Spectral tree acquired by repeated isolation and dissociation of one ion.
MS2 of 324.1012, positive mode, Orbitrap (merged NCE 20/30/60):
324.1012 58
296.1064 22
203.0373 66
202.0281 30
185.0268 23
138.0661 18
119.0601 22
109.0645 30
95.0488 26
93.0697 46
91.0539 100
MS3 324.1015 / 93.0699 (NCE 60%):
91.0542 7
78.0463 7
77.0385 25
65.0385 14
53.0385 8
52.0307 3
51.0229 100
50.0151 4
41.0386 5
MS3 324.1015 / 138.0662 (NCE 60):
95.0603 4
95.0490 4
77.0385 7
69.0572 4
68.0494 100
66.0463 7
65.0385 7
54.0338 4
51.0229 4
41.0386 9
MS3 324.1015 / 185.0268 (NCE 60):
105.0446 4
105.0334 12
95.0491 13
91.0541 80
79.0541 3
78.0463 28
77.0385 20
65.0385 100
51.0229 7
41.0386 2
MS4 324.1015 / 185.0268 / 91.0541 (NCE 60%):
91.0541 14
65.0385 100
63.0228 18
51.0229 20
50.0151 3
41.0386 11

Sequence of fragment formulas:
C14H18N3O4S+, minus C7H9N3O4S gives C7H9+
C14H18N3O4S+, minus C8H10O3S gives C6H8N3O+
C14H18N3O4S+, minus C6H9N3O gives C8H9O3S+, minus CH2O3S gives C7H7+
Adduct: [M+H]+
Formula: C14H17N3O4S
Smiles: COc1ccc(C)cc1S(=O)(=O)N1CCC(c2ncon2)C1
